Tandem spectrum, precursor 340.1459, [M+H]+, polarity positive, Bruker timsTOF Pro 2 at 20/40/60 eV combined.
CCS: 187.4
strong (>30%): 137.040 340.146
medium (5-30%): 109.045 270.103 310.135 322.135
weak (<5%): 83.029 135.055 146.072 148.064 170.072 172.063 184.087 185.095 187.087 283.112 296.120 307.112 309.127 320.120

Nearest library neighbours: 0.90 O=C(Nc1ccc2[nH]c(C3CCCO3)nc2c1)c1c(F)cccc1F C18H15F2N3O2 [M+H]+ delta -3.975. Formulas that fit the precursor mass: C12H23F5NO2P (-0.1 ppm), C10H20F2N7O2P (+0.6 ppm), C19H18FN3O2 (+0.9 ppm); 48 CHNOPSFCl formulas within 10 ppm. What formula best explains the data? C19H18FN3O2. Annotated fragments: 322.135 C19H17FN3O+, 137.040 C8H6FO+, 109.045 C7H6F+. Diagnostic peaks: 109.045 = fluorobenzyl. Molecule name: 2-fluoro-4-methyl-N-[2-(oxolan-2-yl)-1H-1,3-benzodiazol-5-yl]benzamide. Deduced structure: Cc1ccc(C(=O)Nc2ccc3[nH]c(C4CCCO4)nc3c2)c(F)c1.
